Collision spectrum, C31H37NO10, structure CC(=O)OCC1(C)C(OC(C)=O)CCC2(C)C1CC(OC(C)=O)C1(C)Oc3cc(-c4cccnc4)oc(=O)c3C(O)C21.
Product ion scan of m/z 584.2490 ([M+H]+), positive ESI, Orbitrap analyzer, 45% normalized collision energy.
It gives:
# +++ (>30%)
148.039, 202.050 [C11H8NO3+]
# ++ (5-30%)
106.028, 122.060, 171.081, 185.133, 215.071, 237.128, 239.144, 265.123, 283.134, 318.113 [C20H16NO3+]
